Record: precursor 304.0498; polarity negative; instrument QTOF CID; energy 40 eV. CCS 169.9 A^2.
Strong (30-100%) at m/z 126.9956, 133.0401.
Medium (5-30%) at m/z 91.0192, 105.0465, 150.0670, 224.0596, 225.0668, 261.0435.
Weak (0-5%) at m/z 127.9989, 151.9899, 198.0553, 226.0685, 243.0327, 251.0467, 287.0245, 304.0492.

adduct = [M-H]-
neutral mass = 305.0567
formula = C14H12ClN3O3
fragments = 225.0668 C13H9N2O2-, 150.0670 C7H8N3O-, 133.0401 C7H5N2O-, 126.9956 C6H4ClO-, 91.0192 C6H3O-
smiles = NC(=O)Nc1ccc(NC(=O)c2c(O)cccc2Cl)cc1
